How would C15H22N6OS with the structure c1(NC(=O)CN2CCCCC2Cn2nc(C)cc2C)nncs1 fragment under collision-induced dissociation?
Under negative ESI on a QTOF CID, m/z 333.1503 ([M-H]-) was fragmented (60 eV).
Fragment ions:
> 30 %: 95.0622 164.0826. 5–30 %: 136.0502 178.0993 274.1697 136.0536. ≤ 5 %: 82.0187.
CCS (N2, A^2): 180.0
